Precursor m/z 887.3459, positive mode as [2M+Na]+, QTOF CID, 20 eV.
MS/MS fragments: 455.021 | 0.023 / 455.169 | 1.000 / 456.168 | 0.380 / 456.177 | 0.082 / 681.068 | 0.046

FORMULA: C24H24N4O4
PRECURSOR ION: C48H48N8NaO8+
